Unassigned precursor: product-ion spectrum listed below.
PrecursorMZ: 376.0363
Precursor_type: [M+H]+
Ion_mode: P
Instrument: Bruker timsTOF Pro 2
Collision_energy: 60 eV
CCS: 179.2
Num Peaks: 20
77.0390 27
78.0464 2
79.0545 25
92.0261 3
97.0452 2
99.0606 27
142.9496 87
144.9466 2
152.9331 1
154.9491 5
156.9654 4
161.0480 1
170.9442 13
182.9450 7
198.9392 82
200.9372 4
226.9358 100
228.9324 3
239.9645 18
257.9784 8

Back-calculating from [M+H]+, 376.0363 - 1.0073 yields a neutral mass of 375.0290 Da.
Elemental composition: C15H16BrF2NO3, +2.3 ppm, RDBE 7.
Assigned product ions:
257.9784 C9H9BrNO3+, loss of C6H8F2
239.9645 C9H7BrNO2+, loss of C6H10F2O
226.9358 C8H4BrO3+, loss of C7H13F2N
198.9392 C7H4BrO2+, loss of C8H13F2NO
170.9442 C6H4BrO+, loss of C9H13F2NO2
154.9491 C6H4Br+, loss of C9H13F2NO3
99.0606 C6H8F+, loss of C9H9BrFNO3
79.0545 C6H7+, loss of C9H10BrF2NO3
77.0390 C6H5+, loss of C9H12BrF2NO3; phenyl
Candidate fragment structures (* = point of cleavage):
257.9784 *N(C)C(=O)c1cc(Br)cc(C(=O)O)c1
239.9645 *C(=O)c1cc(Br)cc(C(=O)N(*)C)c1
226.9358 *C(=O)c1cc(Br)cc(C(=O)O)c1
198.9392 *c1cc(Br)cc(C(=O)O)c1
The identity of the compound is CN(C(=O)c1cc(Br)cc(C(=O)O)c1)C1CCC(F)(F)CC1, formula C15H16BrF2NO3.
